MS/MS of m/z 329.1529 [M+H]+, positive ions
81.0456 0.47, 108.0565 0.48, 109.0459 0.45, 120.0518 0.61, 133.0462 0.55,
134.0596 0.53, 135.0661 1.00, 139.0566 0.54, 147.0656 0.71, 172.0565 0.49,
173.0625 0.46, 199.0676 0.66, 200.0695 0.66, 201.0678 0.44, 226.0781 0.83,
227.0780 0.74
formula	C16H17FN6O
smiles	COc1ccc(C2CCN(c3ncnc4c3nnn4C)C2)cc1F
instrument	Bruker timsTOF Pro 2
collision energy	60 eV
ccs	179.4
